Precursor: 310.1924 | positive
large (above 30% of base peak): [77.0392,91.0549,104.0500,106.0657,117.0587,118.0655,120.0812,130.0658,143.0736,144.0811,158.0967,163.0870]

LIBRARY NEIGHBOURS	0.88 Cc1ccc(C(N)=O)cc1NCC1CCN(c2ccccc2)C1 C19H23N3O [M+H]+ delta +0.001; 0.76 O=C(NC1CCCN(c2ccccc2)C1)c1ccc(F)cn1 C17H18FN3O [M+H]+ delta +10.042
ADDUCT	[M+H]+
FORMULA	C19H23N3O
PRECURSOR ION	C19H24N3O+
DIAGNOSTIC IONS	77.0392 = phenyl
SMILES	Cc1ccc(NCC2CCN(c3ccccc3)C2)cc1C(N)=O
NAME	2-methyl-5-{[(1-phenylpyrrolidin-3-yl)methyl]amino}benzamide
INSTRUMENT	Bruker timsTOF Pro 2
COLLISION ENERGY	60 eV
CCS	171.5
